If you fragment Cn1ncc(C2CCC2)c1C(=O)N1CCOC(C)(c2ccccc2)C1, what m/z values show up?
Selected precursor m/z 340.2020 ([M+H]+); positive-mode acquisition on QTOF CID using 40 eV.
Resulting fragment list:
70.030 [0.16]; 109.040 [0.30]; 115.055 [0.04]; 117.071 [0.27]; 128.063 [0.05]
135.056 [0.48]; 135.083 [0.44]; 137.072 [0.05]; 143.086 [0.10]; 153.066 [0.11]
160.113 [0.04]; 163.087 [0.12]; 199.124 [0.07]; 286.156 [0.16]; 312.172 [1.00]
340.203 [0.37]
